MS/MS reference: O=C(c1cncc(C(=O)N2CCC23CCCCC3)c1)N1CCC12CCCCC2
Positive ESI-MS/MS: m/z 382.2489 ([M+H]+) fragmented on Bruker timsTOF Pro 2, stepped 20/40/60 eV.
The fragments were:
134.048 (135, C7H6N2O+), 163.051 (213, C8H7N2O2+), 190.062 (885, C9H8N3O2+), 257.129 (149, C15H17N2O2+), 286.156 (731, C16H20N3O2+), 382.250 (999, C23H32N3O2+)
CCS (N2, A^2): 207.5
